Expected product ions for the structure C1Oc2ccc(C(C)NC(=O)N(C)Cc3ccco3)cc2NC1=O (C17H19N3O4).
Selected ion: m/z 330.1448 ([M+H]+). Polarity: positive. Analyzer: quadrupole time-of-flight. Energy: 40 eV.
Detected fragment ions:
strong (>30%): 176.071 [C10H10NO2+]
medium (5-30%): 91.055 [C7H7+] 106.065 [C7H8N+] 119.049 [C8H7O+] 120.081 [C8H10N+] 148.076 [C9H10NO+]
weak (<5%): 81.033 [C5H5O+] 103.054 [C8H7+] 131.050 [C9H7O+] 134.060 [C8H8NO+]
